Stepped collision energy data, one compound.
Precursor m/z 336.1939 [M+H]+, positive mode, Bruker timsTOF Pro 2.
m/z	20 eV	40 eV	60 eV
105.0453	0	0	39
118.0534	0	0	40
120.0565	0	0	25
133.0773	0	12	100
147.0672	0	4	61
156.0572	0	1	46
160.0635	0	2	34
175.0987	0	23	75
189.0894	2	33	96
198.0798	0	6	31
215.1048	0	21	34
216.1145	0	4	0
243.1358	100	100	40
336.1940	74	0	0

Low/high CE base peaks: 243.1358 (C12H15N6+) / 133.0773 (C8H9N2+).
{"fragments": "243.1358 C12H15N6+, 215.1048 C10H11N6+, 198.0798 C10H8N5+, 189.0894 C8H9N6+, 175.0987 C9H11N4+, 160.0635 C7H6N5+, 156.0572 C9H6N3+, 147.0672 C7H7N4+", "formula": "C18H21N7", "smiles": "C1(Nc2ccccc2)CCCN(c2cc(-n3cccn3)nc(N)n2)C1"}
